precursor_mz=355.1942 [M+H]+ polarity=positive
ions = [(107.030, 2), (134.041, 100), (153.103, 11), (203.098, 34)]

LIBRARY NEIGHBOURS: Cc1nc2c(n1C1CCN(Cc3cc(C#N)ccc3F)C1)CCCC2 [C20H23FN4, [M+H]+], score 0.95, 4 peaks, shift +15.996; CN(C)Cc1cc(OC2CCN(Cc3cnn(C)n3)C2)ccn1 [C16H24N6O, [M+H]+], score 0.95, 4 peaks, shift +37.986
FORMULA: C20H23FN4O
GROUPS: tertiary amine; nitrile; benzene ring; pyridine; pyrrolidine; aryl fluoride
SMILES: CN(C)Cc1cc(OC2CCN(Cc3cccc(C#N)c3F)C2)ccn1
INSTRUMENT: Bruker timsTOF Pro 2
COLLISION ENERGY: 40 eV
CCS: 178.5
